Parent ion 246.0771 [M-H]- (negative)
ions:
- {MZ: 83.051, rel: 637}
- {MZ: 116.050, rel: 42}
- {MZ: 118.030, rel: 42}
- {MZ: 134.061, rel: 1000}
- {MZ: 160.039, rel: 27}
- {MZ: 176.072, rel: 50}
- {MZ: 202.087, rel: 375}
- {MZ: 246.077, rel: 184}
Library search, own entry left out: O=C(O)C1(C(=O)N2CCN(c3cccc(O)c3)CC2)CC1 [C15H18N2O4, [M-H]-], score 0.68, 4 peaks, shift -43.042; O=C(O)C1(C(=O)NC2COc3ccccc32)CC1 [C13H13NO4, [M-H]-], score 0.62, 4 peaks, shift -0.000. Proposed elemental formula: C13H13NO4. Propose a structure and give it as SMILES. O=C(O)C1CN(C(=O)C2CC2)c2ccccc2O1. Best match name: 4-cyclopropanecarbonyl-3,4-dihydro-2H-1,4-benzoxazine-2-carboxylic acid. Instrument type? Bruker timsTOF Pro 2. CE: 20 eV. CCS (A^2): 158.3.
